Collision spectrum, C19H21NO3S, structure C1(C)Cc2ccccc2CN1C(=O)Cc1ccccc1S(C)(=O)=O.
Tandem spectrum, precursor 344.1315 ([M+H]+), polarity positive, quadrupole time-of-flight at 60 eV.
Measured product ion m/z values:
BIG PEAKS (over 30%) | 169.0327 [C8H9O2S+] 107.0501
MID-SIZE PEAKS (5 to 30%) | 137.0067 [C7H5OS+] 77.0399 [C6H5+] 78.0473 [C6H6+] 109.0119 [C6H5S+] 79.0551 [C6H7+] 91.0554 [C7H7+]
